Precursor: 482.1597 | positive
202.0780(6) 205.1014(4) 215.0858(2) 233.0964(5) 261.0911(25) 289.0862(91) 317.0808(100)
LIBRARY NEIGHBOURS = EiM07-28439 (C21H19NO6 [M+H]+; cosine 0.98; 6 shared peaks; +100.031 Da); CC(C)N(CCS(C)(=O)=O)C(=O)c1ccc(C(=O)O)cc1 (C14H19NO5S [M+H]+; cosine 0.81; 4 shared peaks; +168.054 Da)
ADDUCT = [M+H]+
FORMULA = C29H23NO6
SMILES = Cc1c(CC(=O)NC(Cc2ccccc2)C(=O)O)c(=O)oc2cc3occ(-c4ccccc4)c3cc12
NAME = EiM07-29223
INSTRUMENT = Orbitrap ID-X
COLLISION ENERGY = merged NCE 15/20/60
